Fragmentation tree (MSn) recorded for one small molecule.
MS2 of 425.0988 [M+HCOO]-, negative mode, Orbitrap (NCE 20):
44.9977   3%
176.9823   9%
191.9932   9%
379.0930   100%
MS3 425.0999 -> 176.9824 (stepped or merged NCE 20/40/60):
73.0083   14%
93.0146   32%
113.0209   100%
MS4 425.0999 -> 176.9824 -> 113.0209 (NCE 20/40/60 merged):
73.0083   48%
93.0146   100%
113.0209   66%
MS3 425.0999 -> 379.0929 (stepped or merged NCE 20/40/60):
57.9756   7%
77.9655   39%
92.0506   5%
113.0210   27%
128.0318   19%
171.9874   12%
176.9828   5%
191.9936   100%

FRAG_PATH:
C19H19F2N2O5S- -(C13H16N2O3)-> C6H3F2O2S- -(O2S)-> C6H3F2-
C19H19F2N2O5S- -(CH2O2)-> C18H17F2N2O3S-
Which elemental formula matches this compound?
C18H18F2N2O3S
Write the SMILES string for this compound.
O=C(Nc1ccccc1)C1CCN(S(=O)(=O)c2cccc(F)c2F)CC1
